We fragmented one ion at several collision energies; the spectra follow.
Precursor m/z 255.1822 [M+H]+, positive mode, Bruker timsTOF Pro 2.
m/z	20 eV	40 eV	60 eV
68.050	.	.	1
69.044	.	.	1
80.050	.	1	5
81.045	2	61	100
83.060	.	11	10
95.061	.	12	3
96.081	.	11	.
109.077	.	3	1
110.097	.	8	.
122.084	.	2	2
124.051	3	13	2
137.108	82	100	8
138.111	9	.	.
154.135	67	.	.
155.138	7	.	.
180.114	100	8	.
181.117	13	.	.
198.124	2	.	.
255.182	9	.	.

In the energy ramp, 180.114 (C9H14N3O+) starts as the base peak and 81.045 (C4H5N2+) ends as it.
Note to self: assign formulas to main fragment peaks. 180.114 C9H14N3O+; 154.135 C8H16N3+; 137.108 C8H13N2+; 124.051 C5H6N3O+; 95.061 C5H7N2+; 83.060 C4H7N2+; 81.045 C4H5N2+. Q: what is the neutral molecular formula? C12H22N4O2. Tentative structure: n1ccn(CC(C)C)c1CNC(=O)NC(C)CO.
